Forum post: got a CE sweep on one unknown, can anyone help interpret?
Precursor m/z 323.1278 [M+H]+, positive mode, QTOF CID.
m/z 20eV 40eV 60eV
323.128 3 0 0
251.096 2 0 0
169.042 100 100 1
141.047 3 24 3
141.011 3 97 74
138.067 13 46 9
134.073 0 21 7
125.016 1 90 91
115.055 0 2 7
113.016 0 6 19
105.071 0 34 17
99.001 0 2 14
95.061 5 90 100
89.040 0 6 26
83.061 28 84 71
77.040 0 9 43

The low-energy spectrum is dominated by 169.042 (C9H10ClO+), the high-energy spectrum by 95.061 (C5H7N2+).
{"formula": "C15H19ClN4O2", "smiles": "CCOc1cc(Cl)ccc1CNC(=O)NCc1cnn(C)c1"}
